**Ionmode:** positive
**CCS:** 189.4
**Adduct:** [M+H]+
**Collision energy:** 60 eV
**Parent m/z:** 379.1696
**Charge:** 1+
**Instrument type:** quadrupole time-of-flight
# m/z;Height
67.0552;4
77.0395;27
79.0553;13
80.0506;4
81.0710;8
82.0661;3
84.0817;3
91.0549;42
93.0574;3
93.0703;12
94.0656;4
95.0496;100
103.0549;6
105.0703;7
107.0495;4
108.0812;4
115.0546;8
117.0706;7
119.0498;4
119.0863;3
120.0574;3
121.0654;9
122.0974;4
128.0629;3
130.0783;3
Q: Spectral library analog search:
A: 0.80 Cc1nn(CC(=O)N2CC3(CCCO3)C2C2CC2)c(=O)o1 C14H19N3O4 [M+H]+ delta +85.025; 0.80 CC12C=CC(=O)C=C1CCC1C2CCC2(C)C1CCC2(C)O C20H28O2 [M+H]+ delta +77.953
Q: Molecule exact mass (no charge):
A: 378.1613
Q: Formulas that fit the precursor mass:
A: C19H26N2O4S (+2.6 ppm), C12H21ClF2N10 (+4.2 ppm), C14H24F2N6O2S (-6.9 ppm), C12H27FN2O10 (-7.0 ppm), C18H25F3O5 (-8.2 ppm); 93 CHNOPSFCl formulas within 10 ppm
Q: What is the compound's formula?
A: C19H26N2O4S
Q: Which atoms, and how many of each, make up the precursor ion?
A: C19H27N2O4S+
Q: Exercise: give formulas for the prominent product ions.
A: 121.0654 C8H9O+; 115.0546 C9H7+; 95.0496 C6H7O+; 93.0703 C7H9+; 91.0549 C7H7+; 81.0710 C6H9+; 79.0553 C6H7+; 77.0395 C6H5+
Q: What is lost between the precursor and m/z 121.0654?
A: C11H18N2O3S
Q: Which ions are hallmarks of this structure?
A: 77.0395 = phenyl
Q: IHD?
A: 8
Q: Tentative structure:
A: Cc1ccc(C2CCCCCN2CCOc2ccc(S(N)(=O)=O)cc2)o1
